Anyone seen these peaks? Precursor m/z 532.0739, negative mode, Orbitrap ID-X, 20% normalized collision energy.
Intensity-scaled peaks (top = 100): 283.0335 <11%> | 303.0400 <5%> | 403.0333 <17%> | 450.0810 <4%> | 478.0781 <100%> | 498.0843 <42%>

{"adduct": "[M-H]-", "neutral_mass": "533.0808", "formula": "C23H15F8N3OS"}
